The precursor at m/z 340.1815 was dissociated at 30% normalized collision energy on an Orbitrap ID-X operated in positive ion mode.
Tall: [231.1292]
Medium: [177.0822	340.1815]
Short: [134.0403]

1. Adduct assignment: [M+H]+
2. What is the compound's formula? C20H22FN3O
3. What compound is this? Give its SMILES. Cc1cc(OCC2CCCN(Cc3ccc(C#N)cc3F)C2)ccn1
